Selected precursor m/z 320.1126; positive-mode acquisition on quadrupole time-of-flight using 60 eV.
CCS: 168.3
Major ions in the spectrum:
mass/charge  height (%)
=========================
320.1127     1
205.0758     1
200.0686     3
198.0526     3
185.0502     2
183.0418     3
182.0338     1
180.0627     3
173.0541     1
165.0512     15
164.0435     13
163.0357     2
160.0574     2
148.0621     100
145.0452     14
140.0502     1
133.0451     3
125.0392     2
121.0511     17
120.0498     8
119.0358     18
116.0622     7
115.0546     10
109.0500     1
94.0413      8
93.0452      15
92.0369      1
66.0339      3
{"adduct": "[M+H]+", "formula": "C15H12F3N5", "smiles": "FC(F)(F)c1cccc2c1CN(c1ncnc3[nH]ncc13)CC2", "name": "2-{1H-pyrazolo[3,4-d]pyrimidin-4-yl}-8-(trifluoromethyl)-1,2,3,4-tetrahydroisoquinoline"}
